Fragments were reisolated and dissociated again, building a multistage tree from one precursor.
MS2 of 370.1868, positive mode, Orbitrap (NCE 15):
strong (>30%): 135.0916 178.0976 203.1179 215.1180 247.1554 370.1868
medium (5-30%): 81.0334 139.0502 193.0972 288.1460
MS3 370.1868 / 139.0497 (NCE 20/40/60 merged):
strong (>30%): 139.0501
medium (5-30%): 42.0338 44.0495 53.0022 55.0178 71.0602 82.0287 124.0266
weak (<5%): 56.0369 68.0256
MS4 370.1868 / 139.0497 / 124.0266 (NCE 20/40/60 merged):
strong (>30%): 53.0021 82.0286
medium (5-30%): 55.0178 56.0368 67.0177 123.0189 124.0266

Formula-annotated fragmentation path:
C19H24N5O3+, minus C13H17N3O gives C6H7N2O2+, minus CH3 gives C5H4N2O2+
Q: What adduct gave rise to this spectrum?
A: [M+H]+
Q: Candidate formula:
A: C19H23N5O3
Q: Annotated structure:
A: COc1nn(C)cc1C(=O)N(Cc1ccco1)Cc1nn(C)c2c1CCC2
